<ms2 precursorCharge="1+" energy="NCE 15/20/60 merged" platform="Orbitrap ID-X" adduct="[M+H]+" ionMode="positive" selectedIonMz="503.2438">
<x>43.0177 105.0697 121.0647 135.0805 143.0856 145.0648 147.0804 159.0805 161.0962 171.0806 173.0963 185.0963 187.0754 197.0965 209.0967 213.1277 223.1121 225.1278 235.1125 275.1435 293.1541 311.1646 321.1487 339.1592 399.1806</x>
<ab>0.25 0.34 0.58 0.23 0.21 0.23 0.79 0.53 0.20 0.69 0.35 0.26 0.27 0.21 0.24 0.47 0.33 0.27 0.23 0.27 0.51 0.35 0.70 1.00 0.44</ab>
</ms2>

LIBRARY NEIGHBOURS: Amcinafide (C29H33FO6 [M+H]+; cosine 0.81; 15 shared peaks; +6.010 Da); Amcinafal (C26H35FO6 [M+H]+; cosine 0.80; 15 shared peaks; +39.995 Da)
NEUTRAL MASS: 502.2367
FORMULA: C28H35FO7
FRAGMENTS: 339.1592 C21H23O4+, 321.1487 C21H21O3+, 171.0806 C12H11O+, 147.0804 C10H11O+, 121.0647 C8H9O+
